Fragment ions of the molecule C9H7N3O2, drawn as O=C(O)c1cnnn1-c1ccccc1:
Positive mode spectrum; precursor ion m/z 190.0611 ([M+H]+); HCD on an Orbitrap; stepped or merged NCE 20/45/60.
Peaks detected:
tall [>30%] at m/z 190.0612.
medium [5-30%] at m/z 51.0228 / 65.0383 / 69.0080 / 77.0383 / 78.0461 / 91.0539 / 95.0489 / 105.0445 / 117.0571.
short [<5%] at m/z 79.0539 / 89.0383 / 92.0492 / 116.0493 / 146.0712.
